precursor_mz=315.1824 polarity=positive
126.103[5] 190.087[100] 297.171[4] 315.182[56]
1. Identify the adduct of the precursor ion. [M+H]+
2. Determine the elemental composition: C17H22N4O2
3. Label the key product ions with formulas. 297.171 C17H21N4O+, 190.087 C11H12NO2+, 126.103 C6H12N3+
4. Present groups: carboxylic acid; tertiary amine; benzene ring
5. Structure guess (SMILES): CC(C)c1nnc(CN2Cc3ccccc3C(C(=O)O)C2)n1C
6. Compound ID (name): 2-{[4-methyl-5-(propan-2-yl)-4H-1,2,4-triazol-3-yl]methyl}-1,2,3,4-tetrahydroisoquinoline-4-carboxylic acid
7. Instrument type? Bruker timsTOF Pro 2
8. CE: 20 eV
9. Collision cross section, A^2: 175.8
